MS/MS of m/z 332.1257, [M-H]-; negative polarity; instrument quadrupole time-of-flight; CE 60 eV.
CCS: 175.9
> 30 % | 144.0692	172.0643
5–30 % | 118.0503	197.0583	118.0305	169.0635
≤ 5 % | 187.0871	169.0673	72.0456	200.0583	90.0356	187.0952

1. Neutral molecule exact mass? 333.1325
2. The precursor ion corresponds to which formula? C16H18N3O5-
3. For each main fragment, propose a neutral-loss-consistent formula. 172.0643 C10H8N2O-; 144.0692 C9H8N2-; 118.0503 C4H8NO3-
4. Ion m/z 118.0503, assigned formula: C4H8NO3-
5. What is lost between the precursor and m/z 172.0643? C6H10NO4
6. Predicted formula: C16H19N3O5
7. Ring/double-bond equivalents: 9
8. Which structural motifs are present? carboxylic acid; amide; alcohol; methoxy; benzene ring; imidazole
9. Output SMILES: COc1cccc(-c2nc(C(=O)NCC(C)(O)C(=O)O)c(C)[nH]2)c1
